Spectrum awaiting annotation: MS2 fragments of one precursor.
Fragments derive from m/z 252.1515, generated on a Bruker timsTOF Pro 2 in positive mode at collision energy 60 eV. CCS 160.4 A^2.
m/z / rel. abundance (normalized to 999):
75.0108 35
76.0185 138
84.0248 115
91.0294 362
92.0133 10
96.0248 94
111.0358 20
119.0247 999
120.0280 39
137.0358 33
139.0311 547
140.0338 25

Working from [M+H]+: M = 252.1515 - 1.0073 = 251.1442 Da.
Candidates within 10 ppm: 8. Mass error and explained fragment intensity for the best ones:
C10H19F2N3O2 -1.2 ppm, 64%
C13H18FN3O +3.3 ppm, 96%
C12H23ClFNO -4.0 ppm, 57%
Going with C13H18FN3O here - most fragments fit it, +3.3 ppm off, RDBE 6.
So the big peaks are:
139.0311 C6H4FN2O+, loss of C7H15N
119.0247 C6H3N2O+, loss of C7H16FN
96.0248 C5H3FN+, loss of C8H16N2O
91.0294 C5H3N2+, loss of C8H16FNO
76.0185 C5H2N+, loss of C8H17FN2O
75.0108 C5HN+, loss of C8H18FN2O
This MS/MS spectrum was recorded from c1(NC(=O)N2CCCCC(C)C2)ccc(F)nc1, which has the formula C13H18FN3O.
